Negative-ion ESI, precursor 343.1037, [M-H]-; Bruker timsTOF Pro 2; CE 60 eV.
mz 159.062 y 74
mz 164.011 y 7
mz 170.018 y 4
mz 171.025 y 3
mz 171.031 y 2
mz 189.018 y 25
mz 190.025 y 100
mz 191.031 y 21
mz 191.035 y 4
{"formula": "C17H17FN4OS", "fragments": "190.025 C11H7FS-; 189.018 C11H6FS-", "rdbe": "11", "groups": "amide, benzene ring, thiophene, aryl fluoride", "smiles": "c1c(C(=O)NCc2nnc(C)n2C)sc(C)c1-c1ccc(F)cc1"}
